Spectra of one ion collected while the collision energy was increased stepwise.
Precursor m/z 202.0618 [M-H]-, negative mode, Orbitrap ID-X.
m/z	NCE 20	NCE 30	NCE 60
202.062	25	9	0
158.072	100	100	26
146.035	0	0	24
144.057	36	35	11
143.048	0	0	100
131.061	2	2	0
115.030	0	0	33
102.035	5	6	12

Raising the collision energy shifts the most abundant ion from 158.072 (C9H8N3-) to 143.048 (C8H5N3-).
{"fragments": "158.072 C9H8N3-, 144.057 C8H6N3-, 143.048 C8H5N3-", "formula": "C10H9N3O2", "smiles": "Cn1ncnc1-c1ccc(C(=O)O)cc1"}
